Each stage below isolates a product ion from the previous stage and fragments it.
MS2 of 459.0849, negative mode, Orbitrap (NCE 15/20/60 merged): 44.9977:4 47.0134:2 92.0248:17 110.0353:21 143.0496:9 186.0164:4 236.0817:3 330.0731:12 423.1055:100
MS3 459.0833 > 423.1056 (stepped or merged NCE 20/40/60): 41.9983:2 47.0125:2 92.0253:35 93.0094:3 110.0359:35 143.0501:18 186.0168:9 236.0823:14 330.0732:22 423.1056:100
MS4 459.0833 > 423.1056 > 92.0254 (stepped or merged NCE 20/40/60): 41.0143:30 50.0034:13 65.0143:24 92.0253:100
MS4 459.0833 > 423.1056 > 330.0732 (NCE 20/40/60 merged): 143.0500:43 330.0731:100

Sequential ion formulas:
C22H15ClF3N4O2- -(ClH)-> C22H14F3N4O2- -(C18H12F3NO2)-> C4H2N3-
Which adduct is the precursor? [M+Cl]-
Which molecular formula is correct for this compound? C22H15F3N4O2
What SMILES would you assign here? n1c(Oc2ccc3c(C(=O)Nc4cccc(C(F)(F)F)c4)cccc3c2)ccnc1N
